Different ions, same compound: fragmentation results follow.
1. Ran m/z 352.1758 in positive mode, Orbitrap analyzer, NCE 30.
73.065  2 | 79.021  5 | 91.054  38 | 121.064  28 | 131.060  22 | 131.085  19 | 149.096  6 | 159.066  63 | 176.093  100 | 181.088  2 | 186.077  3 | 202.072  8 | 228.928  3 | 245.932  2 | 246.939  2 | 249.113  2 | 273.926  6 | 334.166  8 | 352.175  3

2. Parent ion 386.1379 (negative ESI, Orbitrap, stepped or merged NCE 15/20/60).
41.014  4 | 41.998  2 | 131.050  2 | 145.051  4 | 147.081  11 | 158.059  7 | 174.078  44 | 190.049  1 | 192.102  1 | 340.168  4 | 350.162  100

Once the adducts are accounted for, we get 351.1685 from 352.1758 as [M+H]+, 351.1685 from 386.1379 as [M+Cl]-.
FORMULA	C19H21N5O2
FRAGMENTS	from the [M+Cl]- precursor, 350.162 C19H20N5O2-, 174.078 C8H8N5-, 158.059 C8H6N4-, 147.081 C10H11O-, 145.051 C7H5N4-
SMILES	CC(O)(CCc1ccccc1)C(=O)NCc1nc(-c2ccccn2)n[nH]1
